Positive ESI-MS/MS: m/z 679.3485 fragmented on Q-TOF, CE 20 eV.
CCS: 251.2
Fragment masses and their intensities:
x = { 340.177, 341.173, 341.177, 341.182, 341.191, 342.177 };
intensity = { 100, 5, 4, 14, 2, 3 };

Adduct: [2M+H]+
Formula: C18H21N5O2
Fragments: 340.177 C18H22N5O2+
